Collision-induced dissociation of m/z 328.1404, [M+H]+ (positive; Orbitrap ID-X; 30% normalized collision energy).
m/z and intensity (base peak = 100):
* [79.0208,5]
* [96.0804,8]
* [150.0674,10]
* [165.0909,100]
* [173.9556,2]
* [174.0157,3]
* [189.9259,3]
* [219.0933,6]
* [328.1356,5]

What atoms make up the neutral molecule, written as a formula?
C16H17N5O3
What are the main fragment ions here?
165.0909 C10H13O2+; 150.0674 C9H10O2+
